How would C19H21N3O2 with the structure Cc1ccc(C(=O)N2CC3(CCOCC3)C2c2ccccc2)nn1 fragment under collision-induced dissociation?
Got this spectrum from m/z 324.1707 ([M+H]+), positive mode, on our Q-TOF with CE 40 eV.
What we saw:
93.046,100 (C5H5N2+)
121.040,749 (C6H5N2O+)
128.063,21 (C10H8+)
129.070,20 (C10H9+)
139.051,52
141.071,24 (C11H9+)
143.086,25 (C11H11+)
150.067,1000 (C7H8N3O+)
Collision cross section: 178.3
